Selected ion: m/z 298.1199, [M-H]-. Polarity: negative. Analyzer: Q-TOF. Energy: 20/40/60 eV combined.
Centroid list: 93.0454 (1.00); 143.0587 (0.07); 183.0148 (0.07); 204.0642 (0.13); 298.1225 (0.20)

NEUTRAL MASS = 299.1270
FORMULA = C16H17N3O3
FRAGMENTS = 93.0454 C5H5N2-
SMILES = c1ccc(C(=O)NCCC(=O)Nc2ccncc2)c(OC)c1
NAME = 3-[(2-methoxyphenyl)formamido]-N-(pyridin-4-yl)propanamide
